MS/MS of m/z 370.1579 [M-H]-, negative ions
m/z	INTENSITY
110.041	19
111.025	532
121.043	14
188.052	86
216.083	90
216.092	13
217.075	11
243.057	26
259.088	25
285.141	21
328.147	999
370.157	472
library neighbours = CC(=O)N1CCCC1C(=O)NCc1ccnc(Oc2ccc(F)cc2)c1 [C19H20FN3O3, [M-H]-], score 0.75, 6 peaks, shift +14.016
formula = C20H22FN3O3
fragments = 328.147 C18H19FN3O2-; 188.052 C11H7FNO-; 111.025 C6H4FO-
neutral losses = C2H2O (ketene) to 328.147
smiles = CC(=O)N1CCCC(C(=O)NCc2ccc(Oc3cccc(F)c3)nc2)C1
instrument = Bruker timsTOF Pro 2
collision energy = stepped 20/40/60 eV
ccs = 197.0
